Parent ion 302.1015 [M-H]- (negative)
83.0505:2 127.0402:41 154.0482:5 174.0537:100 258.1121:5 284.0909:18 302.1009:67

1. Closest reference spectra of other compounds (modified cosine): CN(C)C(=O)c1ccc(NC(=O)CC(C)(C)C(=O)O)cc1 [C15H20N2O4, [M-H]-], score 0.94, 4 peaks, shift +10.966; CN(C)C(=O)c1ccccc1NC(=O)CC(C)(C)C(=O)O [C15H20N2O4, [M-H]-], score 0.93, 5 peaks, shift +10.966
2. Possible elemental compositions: C17H18FNOS (-1.8 ppm), C14H16F3NO3 (+1.8 ppm), C11H23ClFNO3S (+5.5 ppm), C14H19F2NO2S (-5.5 ppm), C9H19F2N3O4S (+7.7 ppm); 43 CHNOPSFCl formulas within 10 ppm
3. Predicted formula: C14H16F3NO3
4. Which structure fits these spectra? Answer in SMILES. Cc1ccc(C(F)(F)F)cc1NC(=O)CC(C)(C)C(=O)O
5. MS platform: Bruker timsTOF Pro 2
6. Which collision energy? 20 eV
7. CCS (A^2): 165.8
